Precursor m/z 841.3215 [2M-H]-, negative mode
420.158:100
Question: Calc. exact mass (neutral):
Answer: 421.1638
Question: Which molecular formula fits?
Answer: C23H23N3O5
Question: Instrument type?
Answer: Bruker timsTOF Pro 2
Question: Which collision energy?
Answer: 20 eV
Question: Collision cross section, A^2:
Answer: 273.9
